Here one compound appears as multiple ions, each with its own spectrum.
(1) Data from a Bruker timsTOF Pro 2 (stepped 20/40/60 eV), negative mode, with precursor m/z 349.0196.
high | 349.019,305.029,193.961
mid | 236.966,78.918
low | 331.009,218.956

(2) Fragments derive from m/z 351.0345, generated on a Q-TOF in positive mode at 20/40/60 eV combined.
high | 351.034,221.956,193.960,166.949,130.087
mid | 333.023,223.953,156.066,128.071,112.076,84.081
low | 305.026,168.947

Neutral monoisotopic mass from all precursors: 350.0269 from 349.0196 as [M-H]-; 350.0272 from 351.0345 as [M+H]+.
Formula:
C15H15BrN2O3
Interpreted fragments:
from the [M-H]- precursor, 305.029 C14H14BrN2O-; 236.966 C9H6BrN2O-; 193.961 C8H5BrN-; 78.918 Br-
Assigned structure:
c1(Br)ccc2cc(C(=O)N3CCCC(C(=O)O)C3)[nH]c2c1
